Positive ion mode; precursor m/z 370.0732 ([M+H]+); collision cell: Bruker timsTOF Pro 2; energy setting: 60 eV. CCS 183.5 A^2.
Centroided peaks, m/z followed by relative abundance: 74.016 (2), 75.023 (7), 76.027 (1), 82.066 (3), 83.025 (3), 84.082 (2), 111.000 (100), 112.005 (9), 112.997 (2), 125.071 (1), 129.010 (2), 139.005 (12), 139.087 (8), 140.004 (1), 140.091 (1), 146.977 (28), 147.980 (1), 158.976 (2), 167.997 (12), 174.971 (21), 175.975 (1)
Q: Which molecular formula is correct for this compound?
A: C16H17Cl2N3O3
Q: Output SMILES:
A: Cc1noc(C2CCCN(C(C(=O)O)c3ccc(Cl)cc3Cl)C2)n1
Q: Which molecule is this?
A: 2-(2,4-dichlorophenyl)-2-[3-(3-methyl-1,2,4-oxadiazol-5-yl)piperidin-1-yl]acetic acid
